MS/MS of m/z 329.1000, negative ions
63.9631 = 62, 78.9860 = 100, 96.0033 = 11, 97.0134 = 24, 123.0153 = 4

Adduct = [M-H]-
Formula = C14H22N2O3S2
Precursor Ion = C14H21N2O3S2-
Fragments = 97.0134 C5H5S-, 78.9860 CH3O2S-, 63.9631 O2S-
Rdbe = 5
Smiles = Cc1ccsc1CNC(=O)N1CCCC(S(C)(=O)=O)CC1
Instrument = Bruker timsTOF Pro 2
Collision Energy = 60 eV
Ccs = 173.5
